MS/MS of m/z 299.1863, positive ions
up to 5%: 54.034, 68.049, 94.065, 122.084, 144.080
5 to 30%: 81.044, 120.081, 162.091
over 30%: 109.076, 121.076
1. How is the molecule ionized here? [M+H]+
2. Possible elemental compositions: C13H27FO6 (-0.5 ppm), C9H26N6O3S (+1.1 ppm), C17H22N4O (-1.1 ppm), C10H19FN10 (+4.0 ppm); 10 CHNOPSFCl formulas within 5 ppm
3. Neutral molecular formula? C17H22N4O
4. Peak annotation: 162.091 C10H12NO+; 121.076 C7H9N2+; 120.081 C8H10N+; 109.076 C6H9N2+; 81.044 C4H5N2+
5. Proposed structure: CC(=O)Nc1cccc(C(C)NCc2cnc3n2CCC3)c1
6. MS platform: Orbitrap ID-X
7. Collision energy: 60% (normalized)
